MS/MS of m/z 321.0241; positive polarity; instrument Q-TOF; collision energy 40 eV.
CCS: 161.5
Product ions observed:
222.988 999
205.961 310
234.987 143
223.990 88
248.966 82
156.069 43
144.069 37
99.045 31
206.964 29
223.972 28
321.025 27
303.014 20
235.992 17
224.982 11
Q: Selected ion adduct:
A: [M+H]+
Q: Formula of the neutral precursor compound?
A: C14H13BrN2O2
Q: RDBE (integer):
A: 9
Q: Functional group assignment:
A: amide, benzene ring, pyridine, aryl bromide
Q: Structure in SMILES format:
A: O=C(Nc1nccc2cc(Br)ccc12)C1CCOC1
Q: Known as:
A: N-(6-bromoisoquinolin-1-yl)oxolane-3-carboxamide
